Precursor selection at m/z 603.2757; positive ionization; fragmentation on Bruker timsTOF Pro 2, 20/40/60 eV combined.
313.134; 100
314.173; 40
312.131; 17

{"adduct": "[2M+Na]+", "formula": "C16H19FN2O2", "rdbe": "8"}
